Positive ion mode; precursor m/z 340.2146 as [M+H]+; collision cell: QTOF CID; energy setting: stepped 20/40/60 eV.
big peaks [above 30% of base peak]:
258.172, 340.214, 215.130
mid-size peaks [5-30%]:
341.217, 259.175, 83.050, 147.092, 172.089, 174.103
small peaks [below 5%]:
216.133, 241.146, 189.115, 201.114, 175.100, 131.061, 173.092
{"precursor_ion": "C19H26N5O+", "fragments": "258.172 C14H20N5+; 215.130 C12H15N4+; 172.089 C10H10N3+; 147.092 C9H11N2+; 83.050 C5H7O+", "formula": "C19H25N5O", "rdbe": "10", "smiles": "c1(C)cc(C)n(-c2ccc(N3CCN(C(=O)C4CC4C)CC3)nc2)n1"}
